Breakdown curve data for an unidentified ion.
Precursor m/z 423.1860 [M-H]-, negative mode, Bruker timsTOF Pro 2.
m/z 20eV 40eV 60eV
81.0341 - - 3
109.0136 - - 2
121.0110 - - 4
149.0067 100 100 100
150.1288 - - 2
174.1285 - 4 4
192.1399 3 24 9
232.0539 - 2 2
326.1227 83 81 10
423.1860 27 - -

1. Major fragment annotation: 326.1227 C19H20NO2S-; 192.1399 C12H18NO-; 149.0067 C8H5OS-
2. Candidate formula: C23H28N4O2S
3. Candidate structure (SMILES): Cn1ccc(NC(=O)c2ccccc2SCC(=O)NC23CC4CC(CC(C4)C2)C3)n1
4. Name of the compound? 2-({[(adamantan-1-yl)carbamoyl]methyl}sulfanyl)-N-(1-methyl-1H-pyrazol-3-yl)benzamide
